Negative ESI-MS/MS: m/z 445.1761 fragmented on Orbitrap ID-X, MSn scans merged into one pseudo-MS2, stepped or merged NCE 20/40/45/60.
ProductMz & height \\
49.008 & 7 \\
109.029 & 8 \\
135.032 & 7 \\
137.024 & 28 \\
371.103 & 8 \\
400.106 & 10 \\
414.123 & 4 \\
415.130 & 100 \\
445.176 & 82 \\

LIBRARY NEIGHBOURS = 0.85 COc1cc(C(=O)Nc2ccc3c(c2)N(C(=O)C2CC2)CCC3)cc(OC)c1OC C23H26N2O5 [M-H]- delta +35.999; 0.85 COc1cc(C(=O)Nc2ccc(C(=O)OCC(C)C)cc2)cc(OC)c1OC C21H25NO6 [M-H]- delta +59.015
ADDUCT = [M-H]-
NEUTRAL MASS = 446.1842
FORMULA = C26H26N2O5
SMILES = COc1cc(C(=O)Nc2ccc3c(c2)CCCN3C(=O)c2ccccc2)cc(OC)c1OC
